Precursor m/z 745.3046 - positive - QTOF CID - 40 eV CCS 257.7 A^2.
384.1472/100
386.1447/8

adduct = [2M+Na]+
formula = C17H23N5O2S
